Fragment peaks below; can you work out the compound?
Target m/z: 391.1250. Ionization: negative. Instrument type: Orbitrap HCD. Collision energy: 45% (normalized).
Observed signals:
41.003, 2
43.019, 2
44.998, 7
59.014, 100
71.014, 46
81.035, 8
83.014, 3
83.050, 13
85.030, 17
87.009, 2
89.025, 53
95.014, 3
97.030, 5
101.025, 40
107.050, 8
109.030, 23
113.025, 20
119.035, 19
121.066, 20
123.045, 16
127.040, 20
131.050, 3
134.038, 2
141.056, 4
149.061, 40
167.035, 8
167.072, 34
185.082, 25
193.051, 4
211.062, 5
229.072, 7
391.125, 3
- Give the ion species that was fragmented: [M-H]-
- Give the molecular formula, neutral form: C16H24O11
- What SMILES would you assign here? OC1C(O)C(CO)OC(OC2OC=C(C(=O)O)C3C(O)CC(C)(O)C23)C1O
- Exam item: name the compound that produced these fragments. Shanzhiside
